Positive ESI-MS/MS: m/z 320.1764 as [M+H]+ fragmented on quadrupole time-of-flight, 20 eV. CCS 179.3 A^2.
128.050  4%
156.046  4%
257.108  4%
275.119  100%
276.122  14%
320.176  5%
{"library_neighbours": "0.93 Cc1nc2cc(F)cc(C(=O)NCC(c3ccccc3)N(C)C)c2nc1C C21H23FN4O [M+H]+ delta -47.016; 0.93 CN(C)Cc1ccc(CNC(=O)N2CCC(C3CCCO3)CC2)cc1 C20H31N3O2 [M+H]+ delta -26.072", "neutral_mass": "319.1685", "candidate_formulas": "C20H21N3O (+2.1 ppm), C19H26ClNO (-3.7 ppm), C14H26ClN3O3 (+8.9 ppm), C13H26N3O4P (+9.5 ppm); 23 CHNOPSFCl formulas within 10 ppm", "formula": "C20H21N3O", "fragments": "275.119 C18H15N2O+; 257.108 C18H13N2+; 156.046 C10H6NO+; 128.050 C9H6N+", "neutral_losses": "C2H7N (dimethylamine or ethylamine) to 275.119", "smiles": "CN(C)C(CNC(=O)c1nccc2ccccc12)c1ccccc1"}
